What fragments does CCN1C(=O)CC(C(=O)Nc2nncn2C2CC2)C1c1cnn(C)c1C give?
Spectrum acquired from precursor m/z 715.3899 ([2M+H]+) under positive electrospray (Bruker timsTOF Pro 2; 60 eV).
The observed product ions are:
30-100%: 125.083 [C5H9N4+], 151.062 [C6H7N4O+], 206.130 [C11H16N3O+], 208.145 [C11H18N3O+], 234.124 [C12H16N3O2+], 313.142 [C15H17N6O2+]
5-30%: 135.092 [C8H11N2+], 152.119 [C8H14N3+], 163.086 [C9H11N2O+]
0-5%: 138.057, 152.059, 161.070 [C9H9N2O+]
CCS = 275.7
